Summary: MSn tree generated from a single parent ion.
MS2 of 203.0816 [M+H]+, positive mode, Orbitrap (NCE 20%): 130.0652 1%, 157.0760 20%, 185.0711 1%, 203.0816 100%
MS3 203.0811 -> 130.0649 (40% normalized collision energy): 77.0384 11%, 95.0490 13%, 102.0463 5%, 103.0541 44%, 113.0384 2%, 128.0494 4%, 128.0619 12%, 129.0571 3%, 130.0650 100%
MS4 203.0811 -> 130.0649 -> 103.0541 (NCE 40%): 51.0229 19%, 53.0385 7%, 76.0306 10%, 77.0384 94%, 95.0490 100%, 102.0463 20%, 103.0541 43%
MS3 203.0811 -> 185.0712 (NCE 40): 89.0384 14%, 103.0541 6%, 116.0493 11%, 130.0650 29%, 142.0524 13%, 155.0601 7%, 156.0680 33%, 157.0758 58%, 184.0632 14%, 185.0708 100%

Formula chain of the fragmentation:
C11H11N2O2+ -(H2O)-> C11H9N2O+
Formula: C11H10N2O2
Smiles: c1cc(CC(=O)O)ccc1-n1cccn1
